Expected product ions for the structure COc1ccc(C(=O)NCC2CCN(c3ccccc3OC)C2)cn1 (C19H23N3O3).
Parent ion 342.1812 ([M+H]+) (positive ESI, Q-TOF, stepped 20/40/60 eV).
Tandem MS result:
intense [> 30 %] at m/z 136.0404 [C7H6NO2+]	342.1822 [C19H24N3O3+].
moderate [5–30 %] at m/z 95.0139	108.0456 [C6H6NO+].
faint [≤ 5 %] at m/z 93.0221 [C5H3NO+]	120.0456 [C7H6NO+]	121.0531 [C7H7NO+]	136.0768 [C8H10NO+]	176.1077 [C11H14NO+]	188.1078 [C12H14NO+]	190.1235 [C12H16NO+]	324.1717 [C19H22N3O2+].
